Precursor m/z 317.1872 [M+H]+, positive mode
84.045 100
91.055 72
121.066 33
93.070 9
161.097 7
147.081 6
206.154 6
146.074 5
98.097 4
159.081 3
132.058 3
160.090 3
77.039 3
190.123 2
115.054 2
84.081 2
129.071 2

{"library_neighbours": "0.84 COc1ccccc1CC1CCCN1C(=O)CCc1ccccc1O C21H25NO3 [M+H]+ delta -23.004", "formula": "C18H24N2O3", "rdbe": "8", "groups": "amide; lactam; methoxy; benzene ring; piperidine", "smiles": "COc1ccccc1CC1CCN(C(=O)C2CCC(=O)N2)CC1", "instrument": "Bruker timsTOF Pro 2", "collision_energy": "60 eV"}
